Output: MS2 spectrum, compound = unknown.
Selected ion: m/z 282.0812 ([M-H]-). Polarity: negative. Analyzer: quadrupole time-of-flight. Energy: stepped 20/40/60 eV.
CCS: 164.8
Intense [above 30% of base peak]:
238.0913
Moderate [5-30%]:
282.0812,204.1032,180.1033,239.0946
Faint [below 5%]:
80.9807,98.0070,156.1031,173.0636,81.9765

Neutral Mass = 283.0878
Formula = C13H17NO4S
Rdbe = 6
Groups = carboxylic acid, amide, thiophene
Smiles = CC(C)C1CCOC1C(=O)Nc1cc(C(=O)O)cs1
